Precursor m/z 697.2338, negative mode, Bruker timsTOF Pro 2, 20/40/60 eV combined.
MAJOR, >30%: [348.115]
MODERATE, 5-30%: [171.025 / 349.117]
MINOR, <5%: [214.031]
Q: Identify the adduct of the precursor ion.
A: [2M-H]-
Q: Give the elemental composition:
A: C15H19N5O3S
Q: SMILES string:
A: Cc1ncc(S(N)(=O)=O)cc1C(=O)N1CCCCC1c1ncc[nH]1
